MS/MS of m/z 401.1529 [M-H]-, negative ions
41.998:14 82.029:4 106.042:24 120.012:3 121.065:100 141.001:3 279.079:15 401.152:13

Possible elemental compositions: C16H26F4N2O3S (+0.4 ppm), C21H26N2O4S (-2.9 ppm), C19H25F3N2O2S (+3.2 ppm); 69 CHNOPSFCl formulas within 5 ppm. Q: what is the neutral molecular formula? C21H26N2O4S. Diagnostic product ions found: 41.998 = cyanate. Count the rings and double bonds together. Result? 10. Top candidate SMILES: CCc1ccc(OCCCNS(=O)(=O)c2ccc(C3CNC(=O)C3)cc2)cc1. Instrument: Orbitrap ID-X, MSn scans merged into one pseudo-MS2. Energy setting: NCE 20/30/40/60 merged.
